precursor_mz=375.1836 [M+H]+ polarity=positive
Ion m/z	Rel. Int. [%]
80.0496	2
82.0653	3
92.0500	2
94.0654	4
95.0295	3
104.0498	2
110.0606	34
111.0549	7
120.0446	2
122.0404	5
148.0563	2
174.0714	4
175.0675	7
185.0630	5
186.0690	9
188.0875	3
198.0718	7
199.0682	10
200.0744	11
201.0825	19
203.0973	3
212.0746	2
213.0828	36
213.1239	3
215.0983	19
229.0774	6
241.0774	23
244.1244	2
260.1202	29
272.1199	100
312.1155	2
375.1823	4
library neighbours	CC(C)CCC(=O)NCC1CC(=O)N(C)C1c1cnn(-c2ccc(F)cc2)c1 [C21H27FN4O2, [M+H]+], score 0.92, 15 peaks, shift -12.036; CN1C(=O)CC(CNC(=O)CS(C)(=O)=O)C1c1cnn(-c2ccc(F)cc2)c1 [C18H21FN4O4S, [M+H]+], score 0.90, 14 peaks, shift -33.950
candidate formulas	C12H23FN10OS (+0.6 ppm), C19H23FN4O3 (+2.4 ppm), C15H22N10S (+3.6 ppm); 78 CHNOPSFCl formulas within 10 ppm
formula	C19H23FN4O3
groups	amide; lactam; methoxy; benzene ring; pyrazole; aryl fluoride
smiles	COC(C)C(=O)NCC1CC(=O)N(C)C1c1cnn(-c2ccc(F)cc2)c1
instrument	Bruker timsTOF Pro 2
collision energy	20/40/60 eV combined
ccs	195.9
